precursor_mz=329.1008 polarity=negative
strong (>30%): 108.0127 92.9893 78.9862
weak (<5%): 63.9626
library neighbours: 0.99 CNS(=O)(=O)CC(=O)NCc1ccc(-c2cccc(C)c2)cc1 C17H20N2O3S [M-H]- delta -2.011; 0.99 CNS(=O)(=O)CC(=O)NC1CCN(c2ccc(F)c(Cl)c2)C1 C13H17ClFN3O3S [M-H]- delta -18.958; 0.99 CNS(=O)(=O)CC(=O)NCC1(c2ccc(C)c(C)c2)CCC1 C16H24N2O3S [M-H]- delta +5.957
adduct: [M-H]-
neutral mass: 330.1072
candidate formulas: C22H18OS (+0.7 ppm), C12H16F2N6OS (+1.9 ppm), C14H22N2O3S2 (+2.7 ppm), C19H16F2O3 (+4.0 ppm), C13H25Cl2FN2S (-5.7 ppm); 70 CHNOPSFCl formulas within 10 ppm
formula: C14H22N2O3S2
fragments: 108.0127 C2H6NO2S-, 92.9893 CH3NO2S-, 78.9862 CH3O2S-
smiles: C1Cc2sc(CNC(=O)CS(=O)(=O)NC)cc2CC1(C)C
instrument: Bruker timsTOF Pro 2
collision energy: 40 eV
ccs: 184.3
